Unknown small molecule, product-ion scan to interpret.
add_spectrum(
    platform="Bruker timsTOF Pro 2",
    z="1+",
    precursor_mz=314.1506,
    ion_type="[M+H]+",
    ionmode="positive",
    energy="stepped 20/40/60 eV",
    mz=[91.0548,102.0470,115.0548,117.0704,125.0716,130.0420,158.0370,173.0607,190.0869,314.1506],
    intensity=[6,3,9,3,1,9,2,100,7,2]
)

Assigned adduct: [M+H]+. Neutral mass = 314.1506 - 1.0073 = 313.1433 Da.
Got 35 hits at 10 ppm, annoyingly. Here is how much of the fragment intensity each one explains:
C17H19N3O3 +2.2 ppm, 100%
C12H20ClN7O +4.9 ppm, 100%
C8H24N7O2PS -5.3 ppm, 96%
C11H20N7O2P +5.5 ppm, 100%
C10H16FN9O2 +7.1 ppm, 100%
Parsimony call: C17H19N3O3 (+2.2 ppm, RDBE 10) beats C12H20ClN7O, which covers the fragments equally but needs more heteroatom kinds.
Subformula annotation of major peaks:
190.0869 C11H12NO2+, loss of C6H8N2O
173.0607 C11H9O2+, loss of C6H11N3O
130.0420 C7H4N3+, loss of C10H16O3
115.0548 C9H7+, loss of C8H13N3O3
102.0470 C8H6+, loss of C9H14N3O3
91.0548 C7H7+, loss of C10H13N3O3; benzyl/tropylium
Structural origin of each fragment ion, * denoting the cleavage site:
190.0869 *NC(=O)c1coc2ccc(CC)cc12
173.0607 *C(=O)c1coc2ccc(CC)cc12
The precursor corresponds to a C17H19N3O3 species with structure CCc1ccc2occ(C(=O)NC(C)(C)c3noc(C)n3)c2c1.
